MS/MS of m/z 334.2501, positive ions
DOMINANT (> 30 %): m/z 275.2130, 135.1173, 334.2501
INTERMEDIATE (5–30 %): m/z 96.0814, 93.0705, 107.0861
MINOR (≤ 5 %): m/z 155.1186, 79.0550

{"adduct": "[M+H]+", "neutral_mass": "333.2416", "candidate_formulas": "C18H36ClNO2 (-1.9 ppm), C19H31N3O2 (+3.6 ppm), C12H28FN9O (+8.2 ppm); 10 CHNOPSFCl formulas within 10 ppm", "formula": "C19H31N3O2", "fragments": "275.2130 C17H27N2O+, 135.1173 C10H15+, 107.0861 C8H11+, 96.0814 C6H10N+, 93.0705 C7H9+", "smiles": "NC(=O)CC1CCCCN1CC(=O)NC1C2CC3CC(C2)CC1C3", "name": "N-(adamantan-2-yl)-2-[2-(carbamoylmethyl)piperidin-1-yl]acetamide", "instrument": "Bruker timsTOF Pro 2", "collision_energy": "20/40/60 eV combined", "ccs": "189.4"}
